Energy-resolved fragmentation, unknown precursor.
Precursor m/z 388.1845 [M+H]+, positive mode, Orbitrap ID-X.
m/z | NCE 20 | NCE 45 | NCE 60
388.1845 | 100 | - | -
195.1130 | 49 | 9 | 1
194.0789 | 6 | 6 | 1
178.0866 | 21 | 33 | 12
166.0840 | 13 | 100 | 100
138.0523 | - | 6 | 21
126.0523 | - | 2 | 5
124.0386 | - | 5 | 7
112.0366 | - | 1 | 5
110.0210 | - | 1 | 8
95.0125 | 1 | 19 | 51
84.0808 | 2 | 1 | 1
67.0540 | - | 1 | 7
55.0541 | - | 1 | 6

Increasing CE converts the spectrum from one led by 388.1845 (C18H25F3N3O3+) to one led by 166.0840 (C7H11F3N+).
- Major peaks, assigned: 195.1130 C10H15N2O2+; 178.0866 C10H12NO2+; 166.0840 C7H11F3N+; 138.0523 C5H7F3N+; 95.0125 C5H3O2+
- State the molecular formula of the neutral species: C18H24F3N3O3
- Any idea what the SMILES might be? O=C(NC1CCN(C(=O)c2ccco2)CC1)C1CCCN(CC(F)(F)F)C1
